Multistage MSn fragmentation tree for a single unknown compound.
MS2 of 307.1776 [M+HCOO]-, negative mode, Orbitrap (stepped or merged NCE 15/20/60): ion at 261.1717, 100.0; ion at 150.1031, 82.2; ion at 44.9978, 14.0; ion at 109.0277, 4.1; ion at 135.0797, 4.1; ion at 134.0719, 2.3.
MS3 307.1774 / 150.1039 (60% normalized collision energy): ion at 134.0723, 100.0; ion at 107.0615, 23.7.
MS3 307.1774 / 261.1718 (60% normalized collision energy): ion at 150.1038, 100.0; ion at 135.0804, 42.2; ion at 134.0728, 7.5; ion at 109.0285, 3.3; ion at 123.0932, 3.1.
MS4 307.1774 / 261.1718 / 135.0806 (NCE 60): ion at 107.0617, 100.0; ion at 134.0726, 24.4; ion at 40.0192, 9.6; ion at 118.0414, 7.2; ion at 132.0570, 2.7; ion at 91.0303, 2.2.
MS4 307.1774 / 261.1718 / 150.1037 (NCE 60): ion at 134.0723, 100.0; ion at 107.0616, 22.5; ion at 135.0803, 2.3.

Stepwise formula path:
C15H23N4O3-, minus C7H11NO3 gives C8H12N3-
C15H23N4O3-, minus CH2O2 gives C14H21N4O-, minus C6H9NO gives C8H12N3-
FORMULA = C14H22N4O
NAME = 1-(2-tert-butylpyrimidin-5-yl)-3-(3-methylcyclobutyl)urea
SMILES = CC1CC(NC(=O)Nc2cnc(C(C)(C)C)nc2)C1
